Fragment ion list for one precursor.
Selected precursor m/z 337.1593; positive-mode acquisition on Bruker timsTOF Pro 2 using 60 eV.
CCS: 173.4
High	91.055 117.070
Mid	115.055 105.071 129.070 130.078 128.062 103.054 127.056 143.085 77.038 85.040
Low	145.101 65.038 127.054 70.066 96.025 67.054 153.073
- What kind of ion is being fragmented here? [M+H]+
- Neutral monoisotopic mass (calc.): 336.1508
- PRECURSOR_FORMULA: C17H25N2O3S+
- Annotate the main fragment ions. 117.070 C9H9+; 115.055 C9H7+; 91.055 C7H7+
- Fragment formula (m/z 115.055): C9H7+
- Which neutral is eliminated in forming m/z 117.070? C8H16N2O3S
- What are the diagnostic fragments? 91.055 = benzyl/tropylium, 77.038 = phenyl
- From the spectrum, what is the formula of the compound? C17H24N2O3S
- Calculate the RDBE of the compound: 7
- Detected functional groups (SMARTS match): amide, sulfonamide, benzene ring, pyrrolidine
- Identify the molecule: N-{1-[1-(2-phenylethyl)cyclopropanecarbonyl]pyrrolidin-3-yl}methanesulfonamide
- Any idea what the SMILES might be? CS(=O)(=O)NC1CCN(C(=O)C2(CCc3ccccc3)CC2)C1
